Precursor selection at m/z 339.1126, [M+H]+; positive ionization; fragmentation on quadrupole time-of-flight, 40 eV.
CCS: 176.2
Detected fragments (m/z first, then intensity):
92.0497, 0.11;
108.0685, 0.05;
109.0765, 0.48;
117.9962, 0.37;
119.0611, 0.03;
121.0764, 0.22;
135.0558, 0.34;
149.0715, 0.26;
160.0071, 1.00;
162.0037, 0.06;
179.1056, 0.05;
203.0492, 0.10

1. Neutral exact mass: 338.1049
2. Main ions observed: 160.0071 C5H6NO3S+; 117.9962 C3H4NO2S+; 109.0765 C6H9N2+
3. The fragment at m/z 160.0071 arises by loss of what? C9H13N3O
4. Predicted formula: C14H18N4O4S
5. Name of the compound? 2-(N-methyl-3,5-dimethyl-1,2-oxazole-4-sulfonamido)-N-(6-methylpyridin-2-yl)acetamide
6. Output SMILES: Cc1cccc(NC(=O)CN(C)S(=O)(=O)c2c(C)noc2C)n1
